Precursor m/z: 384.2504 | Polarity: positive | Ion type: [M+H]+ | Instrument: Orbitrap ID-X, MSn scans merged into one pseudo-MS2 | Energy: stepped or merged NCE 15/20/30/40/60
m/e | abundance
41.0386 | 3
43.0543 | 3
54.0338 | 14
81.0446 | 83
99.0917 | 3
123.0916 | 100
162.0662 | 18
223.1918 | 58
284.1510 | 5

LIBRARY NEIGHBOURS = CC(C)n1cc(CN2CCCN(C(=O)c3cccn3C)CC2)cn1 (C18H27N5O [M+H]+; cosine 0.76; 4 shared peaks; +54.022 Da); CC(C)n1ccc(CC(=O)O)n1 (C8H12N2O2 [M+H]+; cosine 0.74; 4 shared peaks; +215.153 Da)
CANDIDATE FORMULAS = C20H29N7O (-0.6 ppm), C12H33N9O3S (+1.1 ppm), C22H32F3NO (-1.2 ppm), C22H38ClNS (+4.6 ppm); 18 CHNOPSFCl formulas within 5 ppm
FORMULA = C20H29N7O
FRAGMENTS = 223.1918 C12H23N4+, 162.0662 C8H8N3O+, 123.0916 C7H11N2+, 81.0446 C4H5N2+, 54.0338 C3H4N+, 41.0386 C3H5+
GROUPS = tertiary amine; urea; pyrazole
SMILES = CCCn1cc(CN2CCCN(C(=O)Nc3ccc(C4CC4)nn3)CC2)cn1
